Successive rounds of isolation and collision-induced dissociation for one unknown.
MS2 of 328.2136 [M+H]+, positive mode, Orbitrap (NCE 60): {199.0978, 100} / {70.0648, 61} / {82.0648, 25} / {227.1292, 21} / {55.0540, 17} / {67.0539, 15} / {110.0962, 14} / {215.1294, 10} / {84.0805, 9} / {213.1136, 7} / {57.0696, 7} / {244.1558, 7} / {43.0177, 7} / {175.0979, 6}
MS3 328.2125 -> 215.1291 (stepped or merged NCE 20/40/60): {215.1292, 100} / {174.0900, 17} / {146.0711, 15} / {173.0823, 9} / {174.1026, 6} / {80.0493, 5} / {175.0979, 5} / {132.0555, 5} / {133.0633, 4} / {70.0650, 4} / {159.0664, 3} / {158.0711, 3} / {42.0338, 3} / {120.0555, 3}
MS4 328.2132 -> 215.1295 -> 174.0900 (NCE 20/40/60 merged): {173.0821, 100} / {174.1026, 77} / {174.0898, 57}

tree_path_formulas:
C18H26N5O+ -(C6H11NO)-> C12H15N4+ -(C3H5)-> C9H10N4+
- Elemental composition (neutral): C18H25N5O
- 2D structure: c1cn2nc(C3CC3)cc2c(NC2CCN(C3CCOCC3)C2)n1
